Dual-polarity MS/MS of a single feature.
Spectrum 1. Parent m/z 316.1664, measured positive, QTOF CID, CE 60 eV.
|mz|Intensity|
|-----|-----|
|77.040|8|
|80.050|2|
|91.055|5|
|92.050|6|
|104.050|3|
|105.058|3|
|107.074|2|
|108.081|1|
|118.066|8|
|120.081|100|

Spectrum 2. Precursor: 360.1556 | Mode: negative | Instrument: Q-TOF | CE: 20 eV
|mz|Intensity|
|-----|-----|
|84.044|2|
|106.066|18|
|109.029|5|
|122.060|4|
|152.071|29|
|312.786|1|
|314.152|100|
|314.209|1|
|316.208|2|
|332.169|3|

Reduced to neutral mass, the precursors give 315.1591 from 316.1664 as [M+H]+; 315.1574 from 360.1556 as [M+HCOO]-.
- Empirical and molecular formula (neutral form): C17H21N3O3
- Interpreted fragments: from the [M+HCOO]- precursor, 314.152 C17H20N3O3-; 152.071 C8H10NO2-; 122.060 C7H8NO-; 109.029 C6H5O2-; 106.066 C7H8N-
- Tentative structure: Cc1cnccc1CCNC(=O)N1CCOC(c2ccco2)C1
